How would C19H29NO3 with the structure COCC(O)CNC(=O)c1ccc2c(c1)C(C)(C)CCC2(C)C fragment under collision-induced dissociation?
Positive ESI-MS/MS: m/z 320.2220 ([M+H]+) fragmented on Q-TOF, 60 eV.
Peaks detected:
91.0553 (41), 116.0628 (46, C9H8+), 129.0707 (38, C10H9+), 131.0862 (74, C10H11+), 145.1019 (41, C11H13+), 157.1018 (70, C12H13+), 172.1253 (100, C13H16+), 215.1438 (60, C15H19O+)
CCS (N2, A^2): 268.6
